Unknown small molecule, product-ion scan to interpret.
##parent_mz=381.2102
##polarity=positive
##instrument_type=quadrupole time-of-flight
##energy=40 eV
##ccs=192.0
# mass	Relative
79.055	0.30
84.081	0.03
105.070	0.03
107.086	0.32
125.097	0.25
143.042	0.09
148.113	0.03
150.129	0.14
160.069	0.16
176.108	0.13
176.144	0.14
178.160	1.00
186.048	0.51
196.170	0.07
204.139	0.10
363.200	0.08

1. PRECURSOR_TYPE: [M+H]+
2. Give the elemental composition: C19H26F2N4O2
3. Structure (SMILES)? CC1(C)CN(C(=O)NCc2nccc(C(F)F)n2)CC2(CC3CCC2C3)O1
